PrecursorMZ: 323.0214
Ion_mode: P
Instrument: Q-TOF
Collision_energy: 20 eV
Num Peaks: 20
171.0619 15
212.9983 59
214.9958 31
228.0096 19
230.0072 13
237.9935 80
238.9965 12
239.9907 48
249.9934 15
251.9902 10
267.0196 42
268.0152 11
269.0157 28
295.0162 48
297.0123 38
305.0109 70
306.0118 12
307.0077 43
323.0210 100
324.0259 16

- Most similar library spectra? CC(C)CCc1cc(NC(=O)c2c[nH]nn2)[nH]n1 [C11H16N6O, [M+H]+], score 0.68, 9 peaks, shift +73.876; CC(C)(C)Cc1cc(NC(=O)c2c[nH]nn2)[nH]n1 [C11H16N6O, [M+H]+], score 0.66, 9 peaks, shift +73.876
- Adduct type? [M+H]+
- Neutral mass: 322.0137
- Possible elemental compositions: C12H8Cl2N6O (+1.4 ppm), C7H14Cl2FN4O3P (-7.3 ppm), C11H9ClF2N2O5 (-8.3 ppm); 103 CHNOPSFCl formulas within 10 ppm
- Neutral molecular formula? C12H8Cl2N6O
- Main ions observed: 305.0109 C12H7Cl2N6+; 237.9935 C10H6Cl2N3+; 228.0096 C9H8Cl2N3+; 212.9983 C9H7Cl2N2+
- Structure, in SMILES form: O=C(Nc1cc(-c2cc(Cl)cc(Cl)c2)[nH]n1)c1c[nH]nn1
